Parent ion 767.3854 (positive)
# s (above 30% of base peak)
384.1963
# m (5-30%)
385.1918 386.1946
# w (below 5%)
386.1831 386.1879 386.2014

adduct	[2M+H]+
neutral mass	383.1879
formula	C18H29N3O4S
instrument	Bruker timsTOF Pro 2
collision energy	20 eV
ccs	269.6
